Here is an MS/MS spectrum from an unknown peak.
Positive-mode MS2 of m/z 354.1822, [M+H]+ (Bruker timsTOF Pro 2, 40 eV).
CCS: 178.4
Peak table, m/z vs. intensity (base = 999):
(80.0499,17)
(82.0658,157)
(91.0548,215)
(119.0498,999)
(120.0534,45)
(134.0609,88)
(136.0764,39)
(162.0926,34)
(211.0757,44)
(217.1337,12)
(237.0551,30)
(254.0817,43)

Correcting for [M+H]+, the parent compound comes out at 354.1822 - 1.0073 = 353.1749 Da.
We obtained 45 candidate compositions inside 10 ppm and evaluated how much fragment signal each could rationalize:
C20H23N3O3 +2.8 ppm, 100%
C15H24ClN7O +5.2 ppm, 97%
C14H24N7O2P +5.7 ppm, 100%
C13H20FN9O2 +7.1 ppm, 100%
Result: C20H23N3O3 (+2.8 ppm, RDBE 11). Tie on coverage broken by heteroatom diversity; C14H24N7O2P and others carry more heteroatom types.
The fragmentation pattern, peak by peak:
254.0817 C15H12NO3+, loss of C5H12N2
211.0757 C14H11O2+, loss of C6H13N3O
136.0764 C8H10NO+, loss of C12H14N2O2
134.0609 C8H8NO+, loss of C12H16N2O2
119.0498 C8H7O+, loss of C12H17N3O2
91.0548 C7H7+, loss of C13H17N3O3; benzyl/tropylium
82.0658 C5H8N+, loss of C15H16N2O3
Here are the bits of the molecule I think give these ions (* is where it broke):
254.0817 *C(=O)c1cccc(COc2ccccc2C(N)=O)c1
119.0498 *Cc1cccc(C(*)=O)c1
91.0548 *Cc1cccc(*)c1
82.0658 *C1CCN(*)CC1
Structure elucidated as NC(=O)c1ccccc1OCc1cccc(C(=O)N2CCC(N)CC2)c1; its formula is C20H23N3O3.
